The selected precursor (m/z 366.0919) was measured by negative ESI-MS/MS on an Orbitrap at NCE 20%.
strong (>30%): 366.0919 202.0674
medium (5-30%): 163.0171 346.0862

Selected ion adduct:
[M-H]-
Top-ranked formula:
C17H14BF4NO3
Annotate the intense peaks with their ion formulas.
346.0862 C17H12BF3NO3-
In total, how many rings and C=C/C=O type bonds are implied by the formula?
10
What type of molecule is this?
Trifluoromethylbenzenes
Can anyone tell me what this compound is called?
Acoziborole
Identify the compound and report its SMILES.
c1c(F)ccc(C(=O)Nc2ccc3c(c2)B(O)OC3(C)C)c1C(F)(F)F
